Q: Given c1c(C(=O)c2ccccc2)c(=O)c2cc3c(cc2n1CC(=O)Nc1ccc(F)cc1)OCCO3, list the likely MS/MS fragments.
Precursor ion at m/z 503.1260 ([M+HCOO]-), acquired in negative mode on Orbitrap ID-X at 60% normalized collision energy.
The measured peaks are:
236.0699   50.2 | 250.0491   51.8 | 264.0644   100.0 | 278.0441   22.3 | 306.0744   28.7
